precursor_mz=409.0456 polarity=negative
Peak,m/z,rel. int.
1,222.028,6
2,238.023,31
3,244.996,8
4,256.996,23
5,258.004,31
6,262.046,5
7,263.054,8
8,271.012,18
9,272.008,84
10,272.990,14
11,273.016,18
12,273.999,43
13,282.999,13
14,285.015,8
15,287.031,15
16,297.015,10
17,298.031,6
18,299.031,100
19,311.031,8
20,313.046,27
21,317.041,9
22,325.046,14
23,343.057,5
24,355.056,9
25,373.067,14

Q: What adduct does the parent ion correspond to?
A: [M+Cl]-
Q: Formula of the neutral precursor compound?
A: C15H14ClF3N4O2
Q: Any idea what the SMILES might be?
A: Cc1[nH]c2c(N3CCOC(CO)C3)c(C#N)c(C(F)(F)F)nc2c1Cl
Q: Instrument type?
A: Orbitrap ID-X
Q: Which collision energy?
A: NCE 60
